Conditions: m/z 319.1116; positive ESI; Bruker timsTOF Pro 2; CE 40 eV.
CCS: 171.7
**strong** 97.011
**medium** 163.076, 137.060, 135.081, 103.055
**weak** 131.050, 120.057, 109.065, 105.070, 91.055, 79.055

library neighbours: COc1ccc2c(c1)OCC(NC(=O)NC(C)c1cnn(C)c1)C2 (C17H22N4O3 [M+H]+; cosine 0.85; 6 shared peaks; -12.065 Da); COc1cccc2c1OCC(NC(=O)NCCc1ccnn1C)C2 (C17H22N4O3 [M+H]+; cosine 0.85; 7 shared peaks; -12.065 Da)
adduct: [M+H]+
neutral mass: 318.1038
candidate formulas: C16H18N2O3S (+1.6 ppm), C12H17F2N4O2P (-4.4 ppm), C13H17ClF2N4O (-4.9 ppm), C11H24FO5PS (-7.2 ppm), C10H18ClF3N4O2 (-8.5 ppm); 64 CHNOPSFCl formulas within 10 ppm
formula: C16H18N2O3S
precursor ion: C16H19N2O3S+
fragments: 163.076 C10H11O2+; 137.060 C8H9O2+; 135.081 C9H11O+; 103.055 C8H7+; 97.011 C5H5S+
smiles: COc1cccc2c1OCC(NC(=O)NCc1cccs1)C2
name: 1-(8-methoxy-3,4-dihydro-2H-1-benzopyran-3-yl)-3-[(thiophen-2-yl)methyl]urea
